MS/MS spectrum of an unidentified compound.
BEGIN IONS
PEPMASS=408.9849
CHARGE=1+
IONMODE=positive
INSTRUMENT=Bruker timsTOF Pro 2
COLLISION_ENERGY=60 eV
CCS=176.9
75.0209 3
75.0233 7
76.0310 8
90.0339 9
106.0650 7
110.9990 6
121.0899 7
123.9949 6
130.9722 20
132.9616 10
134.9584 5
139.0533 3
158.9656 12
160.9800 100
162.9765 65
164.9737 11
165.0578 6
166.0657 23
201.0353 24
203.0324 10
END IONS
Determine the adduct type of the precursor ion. [M+H]+. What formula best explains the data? C14H14Cl2N2O4S2. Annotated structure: CN(C)S(=O)(=O)c1cccc(S(=O)(=O)Nc2cc(Cl)ccc2Cl)c1. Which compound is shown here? N3-(2,5-dichlorophenyl)-N1,N1-dimethylbenzene-1,3-disulfonamide.
